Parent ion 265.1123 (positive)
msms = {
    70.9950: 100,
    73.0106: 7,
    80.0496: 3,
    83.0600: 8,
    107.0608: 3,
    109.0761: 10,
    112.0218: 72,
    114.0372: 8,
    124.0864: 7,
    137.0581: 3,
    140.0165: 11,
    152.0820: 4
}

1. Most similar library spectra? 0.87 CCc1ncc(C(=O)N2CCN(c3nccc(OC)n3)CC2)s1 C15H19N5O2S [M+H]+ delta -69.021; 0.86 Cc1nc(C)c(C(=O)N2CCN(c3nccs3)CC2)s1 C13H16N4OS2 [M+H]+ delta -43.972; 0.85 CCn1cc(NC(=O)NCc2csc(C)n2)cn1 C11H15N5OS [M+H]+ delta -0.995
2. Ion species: [M+H]+
3. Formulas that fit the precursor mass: C12H16N4OS (+2.0 ppm), C7H11F3N8 (-3.2 ppm), C14H17ClN2O (+7.9 ppm); 19 CHNOPSFCl formulas within 10 ppm
4. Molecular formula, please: C12H16N4OS
5. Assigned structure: Cc1nc(C)c(C(=O)Nc2c(C)nn(C)c2C)s1
6. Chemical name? 2,4-dimethyl-N-(1,3,5-trimethyl-1H-pyrazol-4-yl)-1,3-thiazole-5-carboxamide
7. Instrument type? Bruker timsTOF Pro 2
8. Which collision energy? 60 eV
9. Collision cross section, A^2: 165.9
